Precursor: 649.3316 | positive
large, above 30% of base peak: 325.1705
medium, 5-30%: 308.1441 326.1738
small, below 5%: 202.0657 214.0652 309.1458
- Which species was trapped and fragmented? [2M+H]+
- Give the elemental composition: C15H24N4O2S
- Elemental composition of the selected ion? C30H49N8O4S2+
- Functional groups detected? primary amine, sulfonamide, piperidine, imidazole
- Compound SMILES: C1CC2CCC1(CN)N(S(=O)(=O)c1cn3c(n1)CCCC3)C2
- Instrument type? Bruker timsTOF Pro 2
- Collision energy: 40 eV
- Collision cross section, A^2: 248.7
